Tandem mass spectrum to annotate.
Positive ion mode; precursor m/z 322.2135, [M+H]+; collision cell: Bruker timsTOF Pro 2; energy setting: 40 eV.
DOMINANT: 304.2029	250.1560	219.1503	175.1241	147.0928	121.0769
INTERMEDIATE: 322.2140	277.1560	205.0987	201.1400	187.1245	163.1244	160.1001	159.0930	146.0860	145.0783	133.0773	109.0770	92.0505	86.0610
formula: C17H27N3O3
smiles: Cc1ccnc(N2CC(COCC(=O)N(C)C)OC(C)(C)C2)c1
